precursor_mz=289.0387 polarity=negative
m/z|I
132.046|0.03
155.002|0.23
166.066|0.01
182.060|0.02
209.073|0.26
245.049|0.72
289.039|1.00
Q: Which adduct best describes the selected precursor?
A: [M-H]-
Q: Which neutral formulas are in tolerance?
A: C14H11ClN2O3 (+0.5 ppm), C12H16ClO4P (-5.2 ppm), C8H11F4N2O3P (+5.6 ppm), C7H7F5N4O3 (+7.4 ppm), C10H17Cl2FO4 (-9.7 ppm); 61 CHNOPSFCl formulas within 10 ppm
Q: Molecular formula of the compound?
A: C14H11ClN2O3
Q: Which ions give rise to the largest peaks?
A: 245.049 C13H10ClN2O-; 209.073 C13H9N2O-; 155.002 C6H4ClN2O-
Q: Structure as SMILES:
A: O=C(O)c1cccc(CNC(=O)c2ccc(Cl)cn2)c1
Q: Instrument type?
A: Bruker timsTOF Pro 2
Q: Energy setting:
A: 20/40 eV combined
Q: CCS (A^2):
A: 178.8
